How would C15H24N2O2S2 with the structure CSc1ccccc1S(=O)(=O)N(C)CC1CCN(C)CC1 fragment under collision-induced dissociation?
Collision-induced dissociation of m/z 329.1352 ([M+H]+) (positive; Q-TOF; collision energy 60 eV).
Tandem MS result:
INTENSE, over 30%:
98.097 [C6H12N+] 112.113 [C7H14N+]
MODERATE, 5 to 30%:
70.066 [C4H8N+] 82.065 [C5H8N+] 83.073 [C5H9N+] 84.081 [C5H10N+] 110.097 [C7H12N+]
FAINT, up to 5%:
69.070 [C5H9+] 94.067 96.081 [C6H10N+]
Ion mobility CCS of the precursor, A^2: 169.5
